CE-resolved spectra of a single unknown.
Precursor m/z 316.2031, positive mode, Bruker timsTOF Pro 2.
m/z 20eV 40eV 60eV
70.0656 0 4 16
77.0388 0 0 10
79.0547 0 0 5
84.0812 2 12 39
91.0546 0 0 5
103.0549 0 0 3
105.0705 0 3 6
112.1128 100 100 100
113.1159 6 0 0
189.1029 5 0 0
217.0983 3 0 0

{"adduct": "[M+H]+", "fragments": "112.1128 C7H14N+, 84.0812 C5H10N+, 77.0388 C6H5+, 70.0656 C4H8N+", "formula": "C18H25N3O2", "smiles": "CCCN(Cc1nc(COc2cc(C)cc(C)c2)no1)C1CC1"}
